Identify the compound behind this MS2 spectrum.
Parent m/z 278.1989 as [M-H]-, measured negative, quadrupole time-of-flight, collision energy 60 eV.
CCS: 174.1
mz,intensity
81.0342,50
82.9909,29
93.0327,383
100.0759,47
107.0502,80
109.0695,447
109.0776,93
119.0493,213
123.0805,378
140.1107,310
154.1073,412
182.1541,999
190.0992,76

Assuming [M-H]-, what neutral mass results? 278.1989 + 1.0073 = 279.2062 Da.
Searched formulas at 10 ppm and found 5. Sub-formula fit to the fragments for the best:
C14H25N5O +1.0 ppm, 66%
C11H26FN5O2 -3.1 ppm, 30%
C12H30N3O2P -5.0 ppm, 30%
Top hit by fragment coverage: C14H25N5O [+1.0 ppm, RDBE 5]
What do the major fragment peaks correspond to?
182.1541 C11H20NO-, loss of C3H4N4
140.1107 C8H14NO-, loss of C6H10N4
123.0805 C8H11O-, loss of C6H13N5
119.0493 C8H7O-, loss of C6H17N5
107.0502 C7H7O-, loss of C7H17N5
Interpreted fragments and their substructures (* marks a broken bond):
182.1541 *N(C(=O)C1C(C)(C)C1(C)C)C(C)C
140.1107 *N(*)C(=O)C1C(C)(C)C1(C)C
123.0805 *C(=O)C1C(C)(C)C1(C)C
Name: 2,2,3,3-tetramethyl-N-(propan-2-yl)-N-[2-(2H-1,2,3,4-tetrazol-5-yl)ethyl]cyclopropane-1-carboxamide; Formula: C14H25N5O; SMILES: CC(C)N(CCc1nn[nH]n1)C(=O)C1C(C)(C)C1(C)C
Heads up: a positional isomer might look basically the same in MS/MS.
